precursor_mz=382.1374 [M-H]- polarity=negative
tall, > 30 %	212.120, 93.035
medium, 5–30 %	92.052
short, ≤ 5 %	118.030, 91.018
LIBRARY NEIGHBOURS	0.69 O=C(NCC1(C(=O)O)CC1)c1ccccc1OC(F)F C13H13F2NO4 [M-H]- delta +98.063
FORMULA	C21H19F2N3O2
GROUPS	amide, benzene ring, pyrazole
SMILES	Cc1c(C2CC2)nn(-c2ccccc2)c1NC(=O)c1ccccc1OC(F)F
INSTRUMENT	Bruker timsTOF Pro 2
COLLISION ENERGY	60 eV
CCS	191.9
